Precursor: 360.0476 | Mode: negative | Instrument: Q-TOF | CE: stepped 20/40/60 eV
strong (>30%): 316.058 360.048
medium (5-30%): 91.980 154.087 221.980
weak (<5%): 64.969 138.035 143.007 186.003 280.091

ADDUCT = [M-H]-
NEUTRAL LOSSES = CO2 (carbon dioxide) to 316.058
FORMULA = C15H17ClFNO4S
SMILES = O=C(O)C1CN(S(=O)(=O)Cc2cc(F)ccc2Cl)CC1C1CC1
